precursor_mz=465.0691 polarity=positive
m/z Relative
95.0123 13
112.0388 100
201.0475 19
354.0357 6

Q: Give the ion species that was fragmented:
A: [M+H]+
Q: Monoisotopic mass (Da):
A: 464.0613
Q: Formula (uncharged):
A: C22H16N4O4S2
Q: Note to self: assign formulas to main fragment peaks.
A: 354.0357 C17H12N3O2S2+; 112.0388 C5H6NO2+; 95.0123 C5H3O2+
Q: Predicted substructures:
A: amide, aniline nitrogen, benzene ring, furan
Q: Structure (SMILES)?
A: O=C(NC(=S)Nc1cccc2c(NC(=S)NC(=O)c3ccco3)cccc12)c1ccco1
Q: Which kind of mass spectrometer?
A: Orbitrap ID-X
Q: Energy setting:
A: NCE 30
